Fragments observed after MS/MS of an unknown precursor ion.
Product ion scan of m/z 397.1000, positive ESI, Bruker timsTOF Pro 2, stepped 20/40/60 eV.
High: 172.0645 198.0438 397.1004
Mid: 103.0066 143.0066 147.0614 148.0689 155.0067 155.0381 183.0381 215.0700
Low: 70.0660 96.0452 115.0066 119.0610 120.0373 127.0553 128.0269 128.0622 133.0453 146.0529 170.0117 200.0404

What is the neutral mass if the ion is [M+H]+? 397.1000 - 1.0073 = 396.0927 Da.
Formula: C18H19Cl2FN4O, +1.8 ppm, RDBE 10 (one of 210 candidates at 10 ppm).
Peak-by-peak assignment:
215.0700 C8H12ClN4O+, loss of C10H8ClF
198.0438 C8H9ClN3O+, loss of C10H11ClFN
183.0381 C10H9ClF+, loss of C8H11ClN4O
148.0689 C10H9F+, loss of C8H11Cl2N4O
147.0614 C10H8F+, loss of C8H12Cl2N4O
Identification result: 3-(4-chloro-1H-pyrazol-1-yl)-N-{[1-(2-chloro-4-fluorophenyl)cyclopropyl]methyl}pyrrolidine-1-carboxamide (C18H19Cl2FN4O) with SMILES O=C(NCC1(c2ccc(F)cc2Cl)CC1)N1CCC(n2cc(Cl)cn2)C1.
